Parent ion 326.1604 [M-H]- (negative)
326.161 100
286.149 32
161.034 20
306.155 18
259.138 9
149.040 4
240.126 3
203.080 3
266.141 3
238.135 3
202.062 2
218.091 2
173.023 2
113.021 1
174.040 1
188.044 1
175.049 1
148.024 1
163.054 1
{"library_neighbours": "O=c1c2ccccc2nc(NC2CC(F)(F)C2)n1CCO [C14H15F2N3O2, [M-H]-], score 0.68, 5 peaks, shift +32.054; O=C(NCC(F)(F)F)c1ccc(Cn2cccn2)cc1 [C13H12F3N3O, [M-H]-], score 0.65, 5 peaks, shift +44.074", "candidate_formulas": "C10H26N5O5P (+1.6 ppm), C12H21F4N5O (-1.7 ppm), C15H20F3N5 (+1.8 ppm), C14H24F3NO4 (+5.9 ppm); 28 CHNOPSFCl formulas within 10 ppm", "formula": "C15H20F3N5", "smiles": "FC(F)(F)c1cc(C2CCCN(CCCc3cn[nH]c3)C2)n[nH]1", "instrument": "Bruker timsTOF Pro 2", "collision_energy": "20/40/60 eV combined", "ccs": "168.7"}
